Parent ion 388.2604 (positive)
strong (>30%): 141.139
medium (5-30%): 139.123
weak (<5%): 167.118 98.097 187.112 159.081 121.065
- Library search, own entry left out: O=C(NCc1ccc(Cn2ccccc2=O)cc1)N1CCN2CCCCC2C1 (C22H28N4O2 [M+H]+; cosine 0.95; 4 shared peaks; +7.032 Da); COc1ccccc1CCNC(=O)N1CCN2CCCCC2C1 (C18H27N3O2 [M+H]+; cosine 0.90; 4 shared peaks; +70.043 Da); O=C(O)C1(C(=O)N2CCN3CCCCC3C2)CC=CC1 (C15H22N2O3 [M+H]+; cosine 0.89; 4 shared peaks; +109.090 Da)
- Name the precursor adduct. [M+H]+
- State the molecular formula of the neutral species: C22H33N3O3
- MS2 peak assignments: 167.118 C9H15N2O+, 141.139 C8H17N2+, 139.123 C8H15N2+, 98.097 C6H12N+
- Structural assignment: O=C(NCC1(c2ccc(OC)cc2)CCOCC1)N1CCN2CCCCC2C1
- Which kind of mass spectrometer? Bruker timsTOF Pro 2
- Which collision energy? 40 eV
- Collision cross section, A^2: 189.7
